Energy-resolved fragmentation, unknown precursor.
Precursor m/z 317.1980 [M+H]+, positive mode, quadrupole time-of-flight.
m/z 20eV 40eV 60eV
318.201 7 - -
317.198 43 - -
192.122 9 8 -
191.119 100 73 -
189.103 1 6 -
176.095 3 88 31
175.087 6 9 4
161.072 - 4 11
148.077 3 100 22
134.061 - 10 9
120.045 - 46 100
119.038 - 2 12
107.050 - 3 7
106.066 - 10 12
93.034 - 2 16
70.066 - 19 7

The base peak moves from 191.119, C11H15N2O+, at the lowest energy to 120.045, C7H6NO+, at the highest.
Fragments	191.119 C11H15N2O+; 176.095 C10H12N2O+; 161.072 C9H9N2O+; 148.077 C9H10NO+; 120.045 C7H6NO+; 106.066 C7H8N+; 93.034 C6H5O+; 70.066 C4H8N+
Formula	C17H24N4O2
Smiles	CC(C)(C)c1nc(CN2CCN(c3ccccc3O)CC2)no1
Name	2-{4-[(5-tert-butyl-1,2,4-oxadiazol-3-yl)methyl]piperazin-1-yl}phenol
